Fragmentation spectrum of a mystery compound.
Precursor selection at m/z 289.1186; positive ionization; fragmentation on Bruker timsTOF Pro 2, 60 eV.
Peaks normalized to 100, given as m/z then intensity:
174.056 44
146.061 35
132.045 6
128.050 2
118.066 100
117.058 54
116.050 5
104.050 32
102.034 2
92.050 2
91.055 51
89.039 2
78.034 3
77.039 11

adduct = [M+H]+
neutral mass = 288.1110
precursor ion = C15H17N2O4+
fragments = 118.066 C8H8N+; 117.058 C8H7N+; 91.055 C7H7+
diagnostic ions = 91.055 = benzyl/tropylium, 77.039 = phenyl
formula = C15H16N2O4
rdbe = 9
groups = carboxylic acid; amide; lactam; benzene ring; pyrrolidine
smiles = O=C1CCc2cc(C(=O)N3CCC(C(=O)O)C3)ccc2N1
name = 1-(2-oxo-1,2,3,4-tetrahydroquinoline-6-carbonyl)pyrrolidine-3-carboxylic acid
